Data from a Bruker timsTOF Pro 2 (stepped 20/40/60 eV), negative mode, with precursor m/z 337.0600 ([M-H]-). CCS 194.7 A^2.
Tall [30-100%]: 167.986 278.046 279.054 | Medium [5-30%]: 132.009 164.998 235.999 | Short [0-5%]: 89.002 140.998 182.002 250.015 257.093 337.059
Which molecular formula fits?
C15H15ClN2O5
Inferred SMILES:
CC(C)c1cc(C(=O)Nc2ccc(OCC(=O)O)c(Cl)c2)on1
